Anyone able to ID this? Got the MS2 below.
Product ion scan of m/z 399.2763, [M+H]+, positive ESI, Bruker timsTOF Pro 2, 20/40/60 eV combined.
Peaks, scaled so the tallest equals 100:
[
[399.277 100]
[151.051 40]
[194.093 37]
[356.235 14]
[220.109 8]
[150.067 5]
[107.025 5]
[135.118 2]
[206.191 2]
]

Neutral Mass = 398.2682
Precursor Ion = C23H35N4O2+
Fragments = 356.235 C21H30N3O2+, 220.109 C11H14N3O2+, 194.093 C9H12N3O2+, 151.051 C7H7N2O2+, 150.067 C7H8N3O+
Formula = C23H34N4O2
Groups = amide, tertiary amine, piperazine, imidazole
Smiles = O=C(c1cn2c(n1)COCC2)N1CCN(CCC23CC4CC(CC(C4)C2)C3)CC1
